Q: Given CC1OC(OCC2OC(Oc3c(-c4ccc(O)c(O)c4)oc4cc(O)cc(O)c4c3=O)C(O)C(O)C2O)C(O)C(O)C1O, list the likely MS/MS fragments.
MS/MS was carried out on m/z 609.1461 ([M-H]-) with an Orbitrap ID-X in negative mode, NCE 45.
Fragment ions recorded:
301.034:193[C15H9O7-] 300.026:999[C15H8O7-] 271.024:100[C14H7O6-] 255.029:54[C14H7O5-] 178.998:44 151.004:60[C7H3O4-]
